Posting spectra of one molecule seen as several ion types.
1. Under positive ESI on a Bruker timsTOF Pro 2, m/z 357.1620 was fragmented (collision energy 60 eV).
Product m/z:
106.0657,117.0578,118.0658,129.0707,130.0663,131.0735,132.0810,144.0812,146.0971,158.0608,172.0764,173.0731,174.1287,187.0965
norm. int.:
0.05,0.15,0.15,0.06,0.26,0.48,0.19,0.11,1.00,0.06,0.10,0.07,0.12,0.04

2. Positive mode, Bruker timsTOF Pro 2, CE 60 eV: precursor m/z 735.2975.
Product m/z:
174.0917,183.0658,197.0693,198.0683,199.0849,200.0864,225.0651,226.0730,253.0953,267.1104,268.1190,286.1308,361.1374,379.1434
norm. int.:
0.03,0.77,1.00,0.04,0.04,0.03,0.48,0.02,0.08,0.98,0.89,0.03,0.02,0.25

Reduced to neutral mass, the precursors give 356.1547 from 357.1620 as [M+H]+; 356.1541 from 735.2975 as [2M+Na]+.
1. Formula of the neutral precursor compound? C20H21FN2O3
2. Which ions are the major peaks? from the [M+H]+ precursor, 144.0812 C10H10N+, 132.0810 C9H10N+, 131.0735 C9H9N+, 117.0578 C8H7N+
3. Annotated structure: CC(C)(Oc1ccc(F)cc1)C(=O)N1CCCc2c(C(N)=O)cccc21
